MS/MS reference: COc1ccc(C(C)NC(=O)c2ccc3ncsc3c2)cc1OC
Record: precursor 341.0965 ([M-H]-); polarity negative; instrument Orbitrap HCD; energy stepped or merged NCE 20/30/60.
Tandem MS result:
intense (>30%):
134.0067, 341.0967
moderate (5-30%):
149.0477, 296.0261, 311.0497
faint (<5%):
41.9981, 123.0449, 164.0715, 206.0820, 268.0311
